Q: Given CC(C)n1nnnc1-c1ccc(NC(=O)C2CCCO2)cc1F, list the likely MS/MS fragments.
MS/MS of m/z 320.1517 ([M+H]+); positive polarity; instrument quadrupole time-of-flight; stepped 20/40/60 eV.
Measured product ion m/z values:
MZ: 71.049 90.034 111.049 117.045 136.046 137.052 138.049 152.062 162.047 180.068 235.088 250.102 278.105 320.152
Intensity: 15 3 2 8 2 46 6 9 2 13 46 3 100 20
ion: [C4H7O+] [C6H4N+] [C6H6FN+] - - - - - - [C7H7FN5+] - - [C12H13FN5O2+] [C15H19FN5O2+]
Ion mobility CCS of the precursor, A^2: 178.6
